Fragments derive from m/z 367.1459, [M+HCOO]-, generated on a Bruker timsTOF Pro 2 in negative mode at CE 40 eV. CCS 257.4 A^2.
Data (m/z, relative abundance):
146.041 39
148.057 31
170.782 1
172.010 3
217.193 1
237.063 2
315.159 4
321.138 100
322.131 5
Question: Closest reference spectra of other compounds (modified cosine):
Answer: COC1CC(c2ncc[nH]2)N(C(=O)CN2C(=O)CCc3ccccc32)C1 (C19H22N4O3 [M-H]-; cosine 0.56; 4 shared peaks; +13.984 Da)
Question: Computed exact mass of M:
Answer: 322.1481
Question: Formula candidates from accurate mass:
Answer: C10H17F3N8O (-0.1 ppm), C20H19FN2O (-1.4 ppm), C17H20F2N2O2 (-4.9 ppm), C9H22ClF3N6O (-5.8 ppm); 37 CHNOPSFCl formulas within 10 ppm
Question: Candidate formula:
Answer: C20H19FN2O
Question: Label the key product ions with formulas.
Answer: 321.138 C20H18FN2O-, 148.057 C9H7FN-, 146.041 C9H5FN-
Question: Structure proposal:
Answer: O=C(Cc1c[nH]c2ccc(F)cc12)NCC1(c2ccccc2)CC1
Question: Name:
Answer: 2-(5-fluoro-1H-indol-3-yl)-N-[(1-phenylcyclopropyl)methyl]acetamide
